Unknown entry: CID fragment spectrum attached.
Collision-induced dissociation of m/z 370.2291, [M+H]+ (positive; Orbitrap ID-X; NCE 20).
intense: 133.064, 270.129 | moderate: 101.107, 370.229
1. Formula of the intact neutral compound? C22H28FN3O
2. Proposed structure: Cc1ccc(C(=O)NCC(c2ccc(F)cc2)N2CCN(C)CC2)cc1C
